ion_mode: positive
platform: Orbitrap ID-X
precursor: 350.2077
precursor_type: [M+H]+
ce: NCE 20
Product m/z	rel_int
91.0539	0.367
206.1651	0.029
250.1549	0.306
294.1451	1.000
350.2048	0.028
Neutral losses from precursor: C4H8 (butene) to 294.1451, C5H8O2 (C5H8O2 (Boc group as isobutene + CO2)) to 250.1549. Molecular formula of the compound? C18H27N3O4. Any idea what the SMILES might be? CC(C)(C)OC(=O)N1CCC(NC(=O)OCc2ccccc2)C(N)C1.
